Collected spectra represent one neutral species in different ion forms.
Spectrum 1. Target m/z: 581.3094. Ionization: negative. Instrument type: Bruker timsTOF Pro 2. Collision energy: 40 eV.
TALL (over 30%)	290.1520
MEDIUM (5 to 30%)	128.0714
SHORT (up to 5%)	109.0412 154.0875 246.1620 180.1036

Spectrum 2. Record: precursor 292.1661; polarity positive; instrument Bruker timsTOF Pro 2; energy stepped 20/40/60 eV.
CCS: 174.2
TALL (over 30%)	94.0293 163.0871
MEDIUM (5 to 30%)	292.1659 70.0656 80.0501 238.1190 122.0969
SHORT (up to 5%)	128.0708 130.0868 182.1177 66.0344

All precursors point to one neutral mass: 291.1583 from 581.3094 as [2M-H]-; 291.1588 from 292.1661 as [M+H]+.
Question: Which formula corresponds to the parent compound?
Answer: C15H21N3O3
Question: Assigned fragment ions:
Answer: from the [2M-H]- precursor, 290.1520 C15H20N3O3-, 154.0875 C8H12NO2-, 128.0714 C6H10NO2-, 109.0412 C5H5N2O-
Question: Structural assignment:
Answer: O=C(O)CN(CC1CC1)C1CC(NC(=O)c2ccc[nH]2)C1
